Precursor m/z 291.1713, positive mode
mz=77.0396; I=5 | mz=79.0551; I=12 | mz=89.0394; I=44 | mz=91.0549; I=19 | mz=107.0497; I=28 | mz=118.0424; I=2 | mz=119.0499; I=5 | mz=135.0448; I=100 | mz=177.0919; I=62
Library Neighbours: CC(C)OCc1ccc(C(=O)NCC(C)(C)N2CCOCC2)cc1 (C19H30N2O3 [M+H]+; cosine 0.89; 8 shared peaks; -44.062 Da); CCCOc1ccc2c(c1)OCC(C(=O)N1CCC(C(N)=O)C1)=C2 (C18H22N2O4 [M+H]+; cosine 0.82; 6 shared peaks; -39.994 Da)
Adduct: [M+H]+
Formula: C16H22N2O3
Precursor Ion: C16H23N2O3+
Fragments: 177.0919 C11H13O2+; 135.0448 C8H7O2+; 107.0497 C7H7O+; 91.0549 C7H7+; 89.0394 C7H5+
Smiles: CC(C)OCc1ccc(C(=O)N2CCNC(=O)CC2)cc1
Name: 1-{4-[(propan-2-yloxy)methyl]benzoyl}-1,4-diazepan-5-one
Instrument: Bruker timsTOF Pro 2
Collision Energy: 40 eV
Ccs: 177.3
